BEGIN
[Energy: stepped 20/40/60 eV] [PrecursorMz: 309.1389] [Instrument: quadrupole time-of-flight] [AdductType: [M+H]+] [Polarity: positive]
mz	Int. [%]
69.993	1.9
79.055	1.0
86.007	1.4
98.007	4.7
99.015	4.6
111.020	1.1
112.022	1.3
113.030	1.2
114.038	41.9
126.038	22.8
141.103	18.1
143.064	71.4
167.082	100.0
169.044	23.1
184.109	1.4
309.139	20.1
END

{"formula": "C14H20N4O2S", "groups": "urea, thiazole", "smiles": "CC(CNC(=O)Nc1cc(C(C)(C)C)on1)c1nccs1"}
